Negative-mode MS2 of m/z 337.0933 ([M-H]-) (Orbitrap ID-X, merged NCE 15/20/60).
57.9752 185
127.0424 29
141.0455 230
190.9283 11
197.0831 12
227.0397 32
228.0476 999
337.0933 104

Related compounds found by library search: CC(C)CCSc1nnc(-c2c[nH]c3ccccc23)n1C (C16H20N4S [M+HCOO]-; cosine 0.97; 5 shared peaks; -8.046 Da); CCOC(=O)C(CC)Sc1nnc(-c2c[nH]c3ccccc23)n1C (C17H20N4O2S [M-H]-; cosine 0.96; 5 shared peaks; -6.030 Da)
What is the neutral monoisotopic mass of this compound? 338.1001
Formulas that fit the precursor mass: C18H15FN4S (+1.3 ppm), C8H13F3N10S (+2.5 ppm), C10H19FN6O2S2 (+3.2 ppm), C7H15ClF4N8O (+3.6 ppm), C15H13F3N4O2 (+4.5 ppm); 41 CHNOPSFCl formulas within 5 ppm
What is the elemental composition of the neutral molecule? C18H15FN4S
Key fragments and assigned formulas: 228.0476 C11H8N4S-; 227.0397 C11H7N4S-
Assigned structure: Cn1c(SCc2ccc(F)cc2)nnc1-c1c[nH]c2ccccc12
